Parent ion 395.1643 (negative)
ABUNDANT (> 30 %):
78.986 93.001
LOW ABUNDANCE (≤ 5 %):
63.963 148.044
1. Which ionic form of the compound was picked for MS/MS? [M+HCOO]-
2. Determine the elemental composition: C18H26N2O3S
3. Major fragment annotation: 148.044 C5H10NO2S-, 93.001 C2H5O2S-, 78.986 CH3O2S-, 63.963 O2S-
4. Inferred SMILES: O=C(NC1CCCS(=O)(=O)C1)N1CCCCC1Cc1ccccc1
5. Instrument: Bruker timsTOF Pro 2
6. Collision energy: 60 eV
7. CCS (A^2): 195.1
